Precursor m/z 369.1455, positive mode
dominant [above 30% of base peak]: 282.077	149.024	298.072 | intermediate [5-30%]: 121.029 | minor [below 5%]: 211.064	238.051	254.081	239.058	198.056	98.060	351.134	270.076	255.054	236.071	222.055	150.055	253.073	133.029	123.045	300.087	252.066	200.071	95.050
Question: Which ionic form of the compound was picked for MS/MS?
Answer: [M+H]+
Question: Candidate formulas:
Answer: C12H22ClFN6O4 (+1.9 ppm), C15H21ClF4N4 (-2.3 ppm), C20H20N2O5 (+2.7 ppm), C12H22ClF5N4O (-5.5 ppm), C16H30FO2PS2 (-7.2 ppm); 99 CHNOPSFCl formulas within 10 ppm
Question: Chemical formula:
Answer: C20H20N2O5
Question: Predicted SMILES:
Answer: COc1ccc(C(=O)N2CCCC2)cc1NC(=O)c1cccc(C(=O)O)c1
Question: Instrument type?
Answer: Bruker timsTOF Pro 2
Question: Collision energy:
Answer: 40 eV
Question: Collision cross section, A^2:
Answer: 195.2
